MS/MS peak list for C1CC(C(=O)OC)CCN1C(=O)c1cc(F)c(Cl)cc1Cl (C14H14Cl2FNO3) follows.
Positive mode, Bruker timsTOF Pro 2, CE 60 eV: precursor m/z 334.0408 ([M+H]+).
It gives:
127.983|17[C6H2ClF+] 142.946|14 162.952|100[C6H2Cl2F+] 190.950|62
CCS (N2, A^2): 169.8
